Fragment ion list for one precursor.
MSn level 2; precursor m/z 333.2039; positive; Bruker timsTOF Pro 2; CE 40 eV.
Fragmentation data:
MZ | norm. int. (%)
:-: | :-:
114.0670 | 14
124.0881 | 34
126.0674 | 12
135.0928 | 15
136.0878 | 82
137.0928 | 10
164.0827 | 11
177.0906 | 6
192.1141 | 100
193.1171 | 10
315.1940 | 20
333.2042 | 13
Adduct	[M+H]+
Neutral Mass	332.1961
Formula	C16H24N6O2
Groups	alcohol, aniline nitrogen, pyrimidine
Smiles	Cn1c(C2CC(O)C(CNc3cc(CC)ncn3)C2)nn(C)c1=O
